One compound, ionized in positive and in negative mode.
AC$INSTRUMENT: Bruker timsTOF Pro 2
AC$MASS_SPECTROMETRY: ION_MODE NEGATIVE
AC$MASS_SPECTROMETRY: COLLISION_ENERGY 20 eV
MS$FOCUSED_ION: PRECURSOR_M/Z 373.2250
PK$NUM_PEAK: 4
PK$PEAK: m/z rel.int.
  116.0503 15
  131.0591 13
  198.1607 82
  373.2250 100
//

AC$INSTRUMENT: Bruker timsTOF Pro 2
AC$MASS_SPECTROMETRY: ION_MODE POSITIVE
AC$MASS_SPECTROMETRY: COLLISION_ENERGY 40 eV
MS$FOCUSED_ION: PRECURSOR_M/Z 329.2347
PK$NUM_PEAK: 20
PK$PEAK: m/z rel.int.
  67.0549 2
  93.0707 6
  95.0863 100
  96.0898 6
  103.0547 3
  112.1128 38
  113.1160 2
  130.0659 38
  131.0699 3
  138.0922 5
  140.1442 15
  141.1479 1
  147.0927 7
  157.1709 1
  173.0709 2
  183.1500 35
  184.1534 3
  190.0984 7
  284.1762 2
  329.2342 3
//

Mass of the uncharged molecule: 328.2268 from 373.2250 as [M+HCOO]-, 328.2274 from 329.2347 as [M+H]+.
- Molecular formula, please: C19H28N4O
- Annotate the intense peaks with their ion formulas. from the [M+HCOO]- precursor, 198.1607 C10H20N3O-, 116.0503 C8H6N-
- Assigned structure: CN(C)CC1CCC(NC(=O)NCCc2cccc(C#N)c2)CC1
- Known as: 1-[2-(3-cyanophenyl)ethyl]-3-{4-[(dimethylamino)methyl]cyclohexyl}urea
